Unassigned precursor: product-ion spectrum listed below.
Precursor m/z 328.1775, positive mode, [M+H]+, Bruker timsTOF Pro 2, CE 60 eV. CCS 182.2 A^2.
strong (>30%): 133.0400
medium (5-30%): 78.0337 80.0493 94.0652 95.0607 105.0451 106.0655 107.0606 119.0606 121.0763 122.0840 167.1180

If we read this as [M+H]+, the neutral should be 328.1775 - 1.0073 = 327.1702 Da.
Considering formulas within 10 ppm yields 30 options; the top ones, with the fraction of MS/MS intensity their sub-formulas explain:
C14H22FN5O3 -1.4 ppm, 100%
C17H21N5O2 +2.1 ppm, 100%
C15H26N3O3P -2.9 ppm, 100%
C12H22ClN9 +4.8 ppm, 95%
C14H25N5O2S -8.2 ppm, 100%
Tie-break: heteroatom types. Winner C17H21N5O2 (+2.1 ppm, RDBE 10); runner-up C14H22FN5O3 needs more element kinds.
Formulas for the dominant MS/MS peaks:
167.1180 C9H15N2O+, loss of C8H7N3O
133.0400 C7H5N2O+, loss of C10H17N3O
122.0840 C7H10N2+, loss of C10H12N3O2
121.0763 C7H9N2+, loss of C10H13N3O2
106.0655 C7H8N+, loss of C10H14N4O2
105.0451 C6H5N2+, loss of C11H17N3O2
95.0607 C5H7N2+, loss of C12H15N3O2
94.0652 C6H8N+, loss of C11H14N4O2
78.0337 C5H4N+, loss of C12H18N4O2
For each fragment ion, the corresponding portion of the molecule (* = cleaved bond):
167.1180 *C1CCCOC1c1ccnn1C
133.0400 *C(=O)c1ccc(C#N)n1C
105.0451 *c1ccc(C#N)n1C
95.0607 *C(*)c1ccnn1C
The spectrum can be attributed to 5-cyano-1-methyl-N-{[(2R,3S)-2-(1-methyl-1H-pyrazol-5-yl)oxan-3-yl]methyl}-1H-pyrrole-2-carboxamide, C17H21N5O2, Cn1nccc1C1OCCCC1CNC(=O)c1ccc(C#N)n1C.
